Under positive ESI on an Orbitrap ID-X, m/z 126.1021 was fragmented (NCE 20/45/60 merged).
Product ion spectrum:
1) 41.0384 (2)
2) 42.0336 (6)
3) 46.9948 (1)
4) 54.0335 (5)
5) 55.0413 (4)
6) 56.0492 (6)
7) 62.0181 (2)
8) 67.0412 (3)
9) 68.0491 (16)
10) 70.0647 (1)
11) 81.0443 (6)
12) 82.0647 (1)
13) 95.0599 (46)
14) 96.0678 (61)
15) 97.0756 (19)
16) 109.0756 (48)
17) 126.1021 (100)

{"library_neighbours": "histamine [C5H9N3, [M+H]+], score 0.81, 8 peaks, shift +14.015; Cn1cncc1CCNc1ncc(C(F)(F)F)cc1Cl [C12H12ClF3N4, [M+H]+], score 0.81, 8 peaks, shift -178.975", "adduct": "[M+H]+", "neutral_mass": "125.0953", "formula": "C6H11N3", "rdbe": "3", "smiles": "Cn1cncc1CCN", "name": "3-Methylhistamine"}
